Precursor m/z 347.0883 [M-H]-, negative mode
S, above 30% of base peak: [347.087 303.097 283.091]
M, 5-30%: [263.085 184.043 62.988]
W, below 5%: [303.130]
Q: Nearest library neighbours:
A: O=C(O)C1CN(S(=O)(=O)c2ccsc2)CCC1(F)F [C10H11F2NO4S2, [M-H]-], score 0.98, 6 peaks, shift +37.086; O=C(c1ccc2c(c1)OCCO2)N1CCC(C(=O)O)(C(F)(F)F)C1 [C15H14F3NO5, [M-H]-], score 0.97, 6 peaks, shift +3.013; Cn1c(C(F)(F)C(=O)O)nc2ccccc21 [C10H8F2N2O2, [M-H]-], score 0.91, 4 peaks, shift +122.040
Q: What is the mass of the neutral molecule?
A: 348.0955
Q: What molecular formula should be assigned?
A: C14H18F2N2O4S
Q: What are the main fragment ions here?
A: 303.097 C13H17F2N2O2S-, 283.091 C13H16FN2O2S-
Q: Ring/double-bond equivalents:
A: 6
Q: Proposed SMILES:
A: CN(C)c1cccc(S(=O)(=O)N2CCC(F)(F)C(C(=O)O)C2)c1
Q: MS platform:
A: Orbitrap ID-X
Q: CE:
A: 15% (normalized)
